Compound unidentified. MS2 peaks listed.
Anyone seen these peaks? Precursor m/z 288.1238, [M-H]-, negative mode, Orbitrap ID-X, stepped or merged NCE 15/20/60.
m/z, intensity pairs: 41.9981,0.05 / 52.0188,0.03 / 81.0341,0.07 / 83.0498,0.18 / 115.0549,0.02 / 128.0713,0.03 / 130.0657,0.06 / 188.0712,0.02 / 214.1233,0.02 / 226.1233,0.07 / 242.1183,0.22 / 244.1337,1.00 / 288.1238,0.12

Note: [M-H]- assumed; M = 288.1238 + 1.0073 = 289.1311 Da.
13 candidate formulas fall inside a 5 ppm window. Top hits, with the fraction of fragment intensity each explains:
C16H19NO4 -1.1 ppm, 100%
C7H21FN5O4P -1.5 ppm, 94%
C10H20N5O3P +2.4 ppm, 83%
C9H19N7O2S -3.5 ppm, 95%
C11H22F3NO2S -4.4 ppm, 83%
Peak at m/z 226.1233: consistent with C15H16NO- from C16H19NO4, impossible for C9H19N7O2S.
Record: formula C16H19NO4; mass accuracy -1.1 ppm; RDBE 8; chosen by fragment support.
My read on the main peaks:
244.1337 C15H18NO2-, loss of carbon dioxide (CO2)
242.1183 C15H16NO2-, loss of formic acid (or H2O + CO) (CH2O2)
226.1233 C15H16NO-, loss of CH2O3
130.0657 C9H8N-, loss of C7H10O4
83.0498 C5H7O-, loss of C11H11NO3
81.0341 C5H5O-, loss of C11H13NO3
52.0188 C3H2N-, loss of C13H16O4
41.9981 CNO-, loss of C15H18O3; cyanate
Which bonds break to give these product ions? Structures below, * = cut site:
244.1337 *C1(NC(=O)C2CCCCO2)CCc2ccccc21
242.1183 *C1(NC(=O)C2CCCCO2)CCc2ccccc21
130.0657 *NC1(*)CCc2ccccc21
83.0498 *C1CCCCO1
It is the C16H19NO4 compound drawn as C1CCC(C(=O)NC2(C(=O)O)CCc3ccccc32)OC1.
